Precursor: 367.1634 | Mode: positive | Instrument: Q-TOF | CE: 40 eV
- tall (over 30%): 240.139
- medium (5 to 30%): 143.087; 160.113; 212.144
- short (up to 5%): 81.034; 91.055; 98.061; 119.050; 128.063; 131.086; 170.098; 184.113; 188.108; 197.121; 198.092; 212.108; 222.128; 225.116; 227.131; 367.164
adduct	[M+H]+
neutral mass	366.1555
precursor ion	C19H22F3N2O2+
formula	C19H21F3N2O2
rdbe	9
groups	amide; benzene ring; pyrrolidine; trifluoromethyl
smiles	CC(C)c1oc(C2CCCN2C(=O)CC(F)(F)F)nc1-c1ccccc1
